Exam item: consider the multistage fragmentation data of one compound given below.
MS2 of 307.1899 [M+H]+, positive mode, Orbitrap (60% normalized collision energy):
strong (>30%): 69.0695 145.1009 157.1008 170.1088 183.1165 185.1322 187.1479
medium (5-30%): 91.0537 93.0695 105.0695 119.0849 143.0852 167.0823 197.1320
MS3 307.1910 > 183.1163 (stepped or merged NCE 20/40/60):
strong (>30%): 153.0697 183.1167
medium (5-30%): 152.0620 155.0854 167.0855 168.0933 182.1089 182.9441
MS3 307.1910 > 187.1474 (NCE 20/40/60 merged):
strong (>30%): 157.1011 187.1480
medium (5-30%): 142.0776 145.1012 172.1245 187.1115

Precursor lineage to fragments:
C18H27O4+ -(C4H12O4)-> C14H15+
C18H27O4+ -(C4H8O4)-> C14H19+
FORMULA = C18H26O4
SMILES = COC(=O)CCC1(C)C(C)=CC(=O)C23COCC2CCCC13
